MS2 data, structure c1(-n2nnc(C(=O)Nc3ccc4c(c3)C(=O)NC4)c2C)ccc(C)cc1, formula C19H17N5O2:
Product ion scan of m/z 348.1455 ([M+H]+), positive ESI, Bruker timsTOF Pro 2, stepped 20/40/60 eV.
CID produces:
132.0820(100) 172.0769(92) 144.0819(76) 200.0830(56) [C11H10N3O+] 91.0550(36) [C7H7+] 143.0741(30) 348.1467(25) [C19H18N5O2+] 320.1404(16)
Ion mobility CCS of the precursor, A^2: 196.4
